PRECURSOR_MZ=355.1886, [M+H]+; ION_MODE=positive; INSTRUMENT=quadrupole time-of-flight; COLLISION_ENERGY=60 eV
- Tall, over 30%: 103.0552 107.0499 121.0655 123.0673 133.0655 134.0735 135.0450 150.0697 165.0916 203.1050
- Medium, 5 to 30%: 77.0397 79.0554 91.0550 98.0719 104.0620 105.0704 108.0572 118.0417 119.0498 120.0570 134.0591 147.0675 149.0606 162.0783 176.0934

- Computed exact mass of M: 354.1804
- Precursor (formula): C18H23N6O2+
- Which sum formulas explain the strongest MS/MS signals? 203.1050 C9H11N6+, 150.0697 C9H10O2+, 135.0450 C8H7O2+, 121.0655 C8H9O+, 107.0499 C7H7O+
- Determine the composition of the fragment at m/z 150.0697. C9H10O2+
- The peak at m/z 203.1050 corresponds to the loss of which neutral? C9H12O2
- Characteristic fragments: 121.0655 = methoxybenzyl, 107.0499 = hydroxybenzyl, 91.0550 = benzyl/tropylium, 77.0397 = phenyl
- Which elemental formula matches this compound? C18H22N6O2
- RDBE: 11
- Functional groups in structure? methoxy; aniline nitrogen; benzene ring; pyrazole; pyrimidine
- Resolved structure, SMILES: Cc1cc(N)n(-c2cc(NCCc3ccc(OC)c(OC)c3)ncn2)n1
